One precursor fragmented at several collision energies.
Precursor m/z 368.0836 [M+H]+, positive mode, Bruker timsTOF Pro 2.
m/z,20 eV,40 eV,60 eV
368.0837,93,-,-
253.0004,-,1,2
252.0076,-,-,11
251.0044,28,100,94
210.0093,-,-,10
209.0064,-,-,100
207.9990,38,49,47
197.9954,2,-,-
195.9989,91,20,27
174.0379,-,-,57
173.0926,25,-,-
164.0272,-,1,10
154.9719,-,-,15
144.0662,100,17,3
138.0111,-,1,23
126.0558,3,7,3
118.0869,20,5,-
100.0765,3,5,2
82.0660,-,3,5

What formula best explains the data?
C16H18ClN3O3S
Write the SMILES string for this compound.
O=C(NCc1cnc(-c2ccc(Cl)cc2)s1)N1CC(O)CC1CO
